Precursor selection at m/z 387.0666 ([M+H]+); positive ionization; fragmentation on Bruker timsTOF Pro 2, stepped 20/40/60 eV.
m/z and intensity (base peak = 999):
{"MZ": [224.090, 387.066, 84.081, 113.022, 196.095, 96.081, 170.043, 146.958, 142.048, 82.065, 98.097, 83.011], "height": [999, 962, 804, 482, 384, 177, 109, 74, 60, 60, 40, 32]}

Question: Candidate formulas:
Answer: C13H17F3N2O4S2 (+3.0 ppm), C17H13F3O7 (-5.2 ppm), C15H22Cl2FO4P (-6.1 ppm); 221 CHNOPSFCl formulas within 10 ppm
Question: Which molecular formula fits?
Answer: C13H17F3N2O4S2
Question: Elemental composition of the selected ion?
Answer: C13H18F3N2O4S2+
Question: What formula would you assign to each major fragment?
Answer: 196.095 C8H13F3NO+; 142.048 C4H7F3NO+; 113.022 C3H4F3O+; 96.081 C6H10N+; 84.081 C5H10N+
Question: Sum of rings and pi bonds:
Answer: 5
Question: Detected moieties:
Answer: amide, sulfonamide, piperidine, thiophene, trifluoromethyl
Question: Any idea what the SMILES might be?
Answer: O=C(COCC(F)(F)F)N1CCC(NS(=O)(=O)c2cccs2)CC1
